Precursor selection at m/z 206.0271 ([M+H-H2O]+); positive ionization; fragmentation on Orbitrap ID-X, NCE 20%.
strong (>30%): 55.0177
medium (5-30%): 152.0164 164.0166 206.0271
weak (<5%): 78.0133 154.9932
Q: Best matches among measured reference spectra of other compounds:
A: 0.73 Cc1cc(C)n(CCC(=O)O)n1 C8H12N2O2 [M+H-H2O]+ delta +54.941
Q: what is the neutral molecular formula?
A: C10H9NO3S
Q: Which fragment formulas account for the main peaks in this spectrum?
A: 164.0166 C8H6NOS+, 152.0164 C7H6NOS+, 55.0177 C3H3O+
Q: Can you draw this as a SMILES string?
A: O=C(O)CCn1sc2ccccc2c1=O
